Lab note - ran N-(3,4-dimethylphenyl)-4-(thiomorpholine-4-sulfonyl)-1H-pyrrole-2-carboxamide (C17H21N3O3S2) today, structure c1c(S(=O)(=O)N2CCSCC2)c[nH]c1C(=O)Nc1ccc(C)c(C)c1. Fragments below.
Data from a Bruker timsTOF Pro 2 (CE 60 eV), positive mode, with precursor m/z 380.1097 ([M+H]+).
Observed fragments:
Dominant [>30%] | 106.066 [C7H8N+], 121.089 [C8H11N+]
Intermediate [5-30%] | 104.053 [C4H10NS+], 107.073 [C7H9N+], 120.081 [C8H10N+]
Minor [<5%] | 102.038 [C4H8NS+], 105.071 [C8H9+]
CCS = 201.3
